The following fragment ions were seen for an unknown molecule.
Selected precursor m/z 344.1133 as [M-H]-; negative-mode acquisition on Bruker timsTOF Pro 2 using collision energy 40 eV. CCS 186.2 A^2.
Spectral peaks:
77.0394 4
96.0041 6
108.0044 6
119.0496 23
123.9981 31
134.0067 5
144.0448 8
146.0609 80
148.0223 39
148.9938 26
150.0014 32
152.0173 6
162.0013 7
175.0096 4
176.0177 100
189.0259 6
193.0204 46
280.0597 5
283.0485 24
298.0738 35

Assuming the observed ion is [M-H]-, M is 344.1133 + 1.0073 = 345.1206 Da.
Accurate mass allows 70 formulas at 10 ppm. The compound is C19H20FNO2S (+2.0 ppm, 10 rings plus double bonds).
How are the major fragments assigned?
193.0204 C9H7NO2S-, loss of C10H12F
176.0177 C9H6NOS-, loss of C10H13FO
150.0014 C7H4NOS-, loss of C12H15FO
148.9938 C7H3NOS-, loss of C12H16FO
148.0223 C8H6NS-, loss of C11H13FO2
146.0609 C9H8NO-, loss of C10H11FOS
123.9981 C6H4OS-, loss of C13H15FNO
Substructure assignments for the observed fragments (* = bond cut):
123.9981 *c1ccccc1S(*)=O
The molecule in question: 2-(ethanesulfinyl)-N-[(1r,3r)-3-(4-fluorophenyl)cyclobutyl]benzamide (C19H20FNO2S), SMILES CCS(=O)c1ccccc1C(=O)NC1CC(c2ccc(F)cc2)C1.
Closely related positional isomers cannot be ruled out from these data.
